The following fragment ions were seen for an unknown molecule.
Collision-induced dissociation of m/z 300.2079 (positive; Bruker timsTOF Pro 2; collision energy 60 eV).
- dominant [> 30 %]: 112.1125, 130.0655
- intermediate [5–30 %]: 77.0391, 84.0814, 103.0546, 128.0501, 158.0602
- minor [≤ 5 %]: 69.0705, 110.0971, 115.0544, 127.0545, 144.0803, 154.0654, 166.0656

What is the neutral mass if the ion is [M+H]+? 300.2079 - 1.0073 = 299.2006 Da.
Q: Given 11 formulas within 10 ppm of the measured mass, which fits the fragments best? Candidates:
C18H25N3O +2.9 ppm, 98%
C8H23F2N9O +4.2 ppm, 43%
C11H22FN9 +8.0 ppm, 49%
The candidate C18H25N3O wins on explained fragment intensity; error +2.9 ppm, RDBE 8.
Proposed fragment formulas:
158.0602 C10H8NO+, loss of C8H18N2
130.0655 C9H8N+, loss of C9H18N2O
128.0501 C9H6N+, loss of C9H20N2O
112.1125 C7H14N+, loss of C11H12N2O
84.0814 C5H10N+, loss of C13H16N2O; tetrahydropyridinium (piperidine type)
77.0391 C6H5+, loss of C12H21N3O; phenyl
69.0705 C5H9+, loss of C13H17N3O
Fragments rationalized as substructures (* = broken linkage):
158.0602 *Cc1cc(=O)[nH]c2ccccc12
112.1125 *CCN1CCCCC1
84.0814 *N1CCCCC1
69.0705 *CCCCC*
Here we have 4-({methyl[2-(piperidin-1-yl)ethyl]amino}methyl)-1,2-dihydroquinolin-2-one, C18H25N3O, whose SMILES is CN(CCN1CCCCC1)Cc1cc(=O)[nH]c2ccccc12.
